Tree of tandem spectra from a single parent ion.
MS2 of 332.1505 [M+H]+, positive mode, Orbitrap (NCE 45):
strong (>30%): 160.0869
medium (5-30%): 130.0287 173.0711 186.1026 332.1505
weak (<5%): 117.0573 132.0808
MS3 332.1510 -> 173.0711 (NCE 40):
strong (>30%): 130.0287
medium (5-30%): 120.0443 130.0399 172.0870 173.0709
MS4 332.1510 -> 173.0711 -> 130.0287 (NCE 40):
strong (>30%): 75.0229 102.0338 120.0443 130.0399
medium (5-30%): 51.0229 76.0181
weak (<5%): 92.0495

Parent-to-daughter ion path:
C19H18N5O+ -(C9H9N3)-> C10H9N2O+ -(C2H5N)-> C8H4NO+
{"formula": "C19H17N5O", "smiles": "Cc1cc(-c2ccncc2)nn1CCNC(=O)c1cccc(C#N)c1"}
